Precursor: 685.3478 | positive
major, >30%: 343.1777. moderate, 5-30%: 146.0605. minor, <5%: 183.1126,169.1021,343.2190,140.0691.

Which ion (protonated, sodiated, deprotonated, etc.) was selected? [2M+H]+. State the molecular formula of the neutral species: C18H22N4O3. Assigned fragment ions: 343.1777 C18H23N4O3+, 146.0605 C9H8NO+. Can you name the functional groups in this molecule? amide; lactam; methoxy; tertiary amine; nitrile; benzene ring. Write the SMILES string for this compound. CNC(=O)C1CC(=O)N(C2CN(Cc3ccc(OC)c(C#N)c3)C2)C1. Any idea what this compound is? 1-{1-[(3-cyano-4-methoxyphenyl)methyl]azetidin-3-yl}-N-methyl-5-oxopyrrolidine-3-carboxamide. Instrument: Bruker timsTOF Pro 2. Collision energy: stepped 20/40/60 eV. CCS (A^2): 268.6.
